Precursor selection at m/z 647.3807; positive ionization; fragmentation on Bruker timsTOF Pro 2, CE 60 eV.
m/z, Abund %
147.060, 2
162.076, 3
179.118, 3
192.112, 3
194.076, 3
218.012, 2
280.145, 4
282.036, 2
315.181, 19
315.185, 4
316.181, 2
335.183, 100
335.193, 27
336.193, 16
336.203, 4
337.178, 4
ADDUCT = [2M+Na]+
FORMULA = C15H25FN4O2
SMILES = CCc1noc(C)c1CN(C)CC1CC(F)CN1CC(N)=O
